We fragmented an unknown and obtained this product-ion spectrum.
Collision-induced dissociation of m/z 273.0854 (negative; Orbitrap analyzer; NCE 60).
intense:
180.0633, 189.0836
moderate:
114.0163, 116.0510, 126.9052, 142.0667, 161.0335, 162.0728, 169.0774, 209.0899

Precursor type [M-H]-; M(neutral) = 273.0854 + 1.0073 = 274.0927 Da.
How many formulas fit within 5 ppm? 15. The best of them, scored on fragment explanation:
C12H13F3N2O2 -0.9 ppm, 90%
C7H14ClF3N6 +2.3 ppm, 77%
C7H19FN4O2S2 -2.4 ppm, 87%
C15H12F2N2O +3.3 ppm, 85%
C8H20FN2O3PS +3.8 ppm, 78%
Fragment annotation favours C12H13F3N2O2, with a -0.9 ppm error and RDBE of 6.
Given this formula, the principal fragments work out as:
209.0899 C11H11F2N2-, loss of CHFO2
189.0836 C11H10FN2-, loss of CH2F2O2
180.0633 C10H8F2N-, loss of C2H4FNO2
169.0774 C11H9N2-, loss of CH3F3O2
161.0335 C6H4F3N2-, loss of C6H8O2
The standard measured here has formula C12H13F3N2O2 and structure C1CN(c2ccc(C(F)(F)F)cn2)CCC1C(=O)O.
